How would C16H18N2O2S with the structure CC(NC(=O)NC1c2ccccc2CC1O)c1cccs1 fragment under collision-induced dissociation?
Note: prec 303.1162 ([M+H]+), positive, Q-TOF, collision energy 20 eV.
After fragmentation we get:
strong (>30%): 111.027 [C6H7S+] 133.065 [C9H9O+]
medium (5-30%): 87.055 [C3H7N2O+] 150.092 [C9H12NO+] 171.059 [C7H11N2OS+]
weak (<5%): 113.023
